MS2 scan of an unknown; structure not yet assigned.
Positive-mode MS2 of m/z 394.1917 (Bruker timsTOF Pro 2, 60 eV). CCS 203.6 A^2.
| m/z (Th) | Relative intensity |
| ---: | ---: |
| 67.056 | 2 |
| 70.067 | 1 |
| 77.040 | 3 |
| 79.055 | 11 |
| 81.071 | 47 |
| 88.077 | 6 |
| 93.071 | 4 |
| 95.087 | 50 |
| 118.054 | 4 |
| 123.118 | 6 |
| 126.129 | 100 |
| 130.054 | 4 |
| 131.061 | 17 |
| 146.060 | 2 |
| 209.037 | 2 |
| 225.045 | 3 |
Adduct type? [M+H]+. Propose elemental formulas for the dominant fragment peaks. 126.129 C8H16N+, 123.118 C9H15+, 95.087 C7H11+, 93.071 C7H9+, 88.077 C4H10NO+, 81.071 C6H9+, 79.055 C6H7+. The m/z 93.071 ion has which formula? C7H9+. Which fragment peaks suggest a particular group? 77.040 = phenyl. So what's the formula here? C18H27N5O3S. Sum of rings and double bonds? 8. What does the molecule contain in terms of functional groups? alcohol, secondary amine, benzene ring. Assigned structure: CS(=O)(=O)c1ccc(-n2nnnc2CNC(CCO)C2CCCCC2)cc1.
